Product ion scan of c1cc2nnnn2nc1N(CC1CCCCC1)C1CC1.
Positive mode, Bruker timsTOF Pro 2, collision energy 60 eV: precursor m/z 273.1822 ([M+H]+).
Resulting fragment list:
m/z (Th):
69.070; 77.039; 78.035; 79.029; 79.055; 80.050; 91.054; 93.045; 93.057; 94.065; 108.081; 119.061
RA:
19; 36; 17; 100; 19; 89; 19; 48; 22; 26; 44; 44
annotation:
C5H9+; C6H5+; -; -; C6H7+; C5H6N+; C7H7+; -; C6H7N+; C6H8N+; C7H10N+; -
CCS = 168.6
